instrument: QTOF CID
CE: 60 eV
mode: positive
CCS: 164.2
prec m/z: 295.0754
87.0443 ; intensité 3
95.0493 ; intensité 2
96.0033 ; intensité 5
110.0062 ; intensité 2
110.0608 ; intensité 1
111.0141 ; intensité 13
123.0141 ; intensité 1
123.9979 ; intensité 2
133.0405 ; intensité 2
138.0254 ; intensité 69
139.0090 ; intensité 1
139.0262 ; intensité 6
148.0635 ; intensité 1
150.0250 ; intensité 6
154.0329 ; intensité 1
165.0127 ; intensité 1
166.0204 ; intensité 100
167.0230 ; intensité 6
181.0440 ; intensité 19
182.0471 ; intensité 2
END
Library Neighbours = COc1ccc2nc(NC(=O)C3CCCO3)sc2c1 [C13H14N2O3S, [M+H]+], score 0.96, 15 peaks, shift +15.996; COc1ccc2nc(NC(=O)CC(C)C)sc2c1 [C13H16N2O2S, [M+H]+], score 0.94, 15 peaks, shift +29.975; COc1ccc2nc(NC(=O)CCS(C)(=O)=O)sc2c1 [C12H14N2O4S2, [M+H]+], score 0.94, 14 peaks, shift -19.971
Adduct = [M+H]+
Formula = C13H14N2O4S
Fragments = 181.0440 C8H9N2OS+; 166.0204 C7H6N2OS+; 138.0254 C6H6N2S+
Rdbe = 8
Groups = carboxylic acid, amide, methoxy, benzene ring, thiazole
Smiles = COc1ccc2nc(NC(=O)CCCC(=O)O)sc2c1
